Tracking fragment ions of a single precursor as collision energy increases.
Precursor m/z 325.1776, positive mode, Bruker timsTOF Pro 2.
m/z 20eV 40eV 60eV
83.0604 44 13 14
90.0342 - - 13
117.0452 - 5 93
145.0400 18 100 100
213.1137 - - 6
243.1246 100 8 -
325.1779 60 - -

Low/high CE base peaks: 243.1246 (C13H15N4O+) / 145.0400 (C8H5N2O+).
- What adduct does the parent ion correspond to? [M+H]+
- Top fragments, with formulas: 243.1246 C13H15N4O+; 145.0400 C8H5N2O+; 117.0452 C7H5N2+; 90.0342 C6H4N+; 83.0604 C4H7N2+
- Write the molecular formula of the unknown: C17H20N6O
- SMILES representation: n1c[nH]c2ccc(C(=O)N3CCN(C)C(c4nccn4C)C3)cc12
- Name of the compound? 5-[4-methyl-3-(1-methyl-1H-imidazol-2-yl)piperazine-1-carbonyl]-1H-1,3-benzodiazole
